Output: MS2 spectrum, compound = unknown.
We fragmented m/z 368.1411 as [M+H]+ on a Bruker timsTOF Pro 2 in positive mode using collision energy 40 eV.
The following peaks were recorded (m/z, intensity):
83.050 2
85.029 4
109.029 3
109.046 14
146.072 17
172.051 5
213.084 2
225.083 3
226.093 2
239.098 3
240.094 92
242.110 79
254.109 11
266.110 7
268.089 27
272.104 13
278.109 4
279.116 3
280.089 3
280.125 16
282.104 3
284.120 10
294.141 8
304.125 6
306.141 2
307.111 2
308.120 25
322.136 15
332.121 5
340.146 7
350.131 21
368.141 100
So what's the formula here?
C20H18FN3O3
Candidate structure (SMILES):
O=C(CC1COC(=O)C1)Nc1ccc2[nH]c(Cc3ccc(F)cc3)nc2c1
